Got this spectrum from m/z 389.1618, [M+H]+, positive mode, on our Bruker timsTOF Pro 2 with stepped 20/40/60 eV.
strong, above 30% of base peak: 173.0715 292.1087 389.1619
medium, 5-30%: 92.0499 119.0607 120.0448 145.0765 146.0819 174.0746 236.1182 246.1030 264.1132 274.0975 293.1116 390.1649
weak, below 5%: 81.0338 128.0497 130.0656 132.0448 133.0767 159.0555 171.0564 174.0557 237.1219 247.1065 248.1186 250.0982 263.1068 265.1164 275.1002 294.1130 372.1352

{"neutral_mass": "388.1535", "formula": "C22H20N4O3", "name": "N-[(furan-2-yl)methyl]-2-[({7-methyl-4-oxo-4H-pyrido[1,2-a]pyrimidin-2-yl}methyl)amino]benzamide", "smiles": "Cc1ccc2nc(CNc3ccccc3C(=O)NCc3ccco3)cc(=O)n2c1"}
